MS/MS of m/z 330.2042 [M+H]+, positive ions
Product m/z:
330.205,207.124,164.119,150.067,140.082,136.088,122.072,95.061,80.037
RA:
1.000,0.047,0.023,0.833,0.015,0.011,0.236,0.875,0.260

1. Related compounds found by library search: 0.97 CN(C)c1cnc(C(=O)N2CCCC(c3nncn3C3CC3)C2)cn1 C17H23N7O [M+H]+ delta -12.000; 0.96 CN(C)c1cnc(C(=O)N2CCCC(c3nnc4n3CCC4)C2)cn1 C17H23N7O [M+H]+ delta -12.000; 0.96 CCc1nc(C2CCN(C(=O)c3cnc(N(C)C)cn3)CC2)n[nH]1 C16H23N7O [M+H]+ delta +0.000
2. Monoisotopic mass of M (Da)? 329.1964
3. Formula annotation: C16H23N7O
4. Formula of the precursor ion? C16H24N7O+
5. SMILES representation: CCn1cnnc1C1CCCN(C(=O)c2cnc(N(C)C)cn2)C1
6. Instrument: Bruker timsTOF Pro 2
7. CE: stepped 20/40/60 eV
8. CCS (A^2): 181.7
